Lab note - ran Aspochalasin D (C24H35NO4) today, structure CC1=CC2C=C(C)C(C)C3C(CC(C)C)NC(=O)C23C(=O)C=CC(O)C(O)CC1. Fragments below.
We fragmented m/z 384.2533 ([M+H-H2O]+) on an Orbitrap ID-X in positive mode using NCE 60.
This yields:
96.044 100
105.070 27
138.091 39
157.101 28
166.086 31
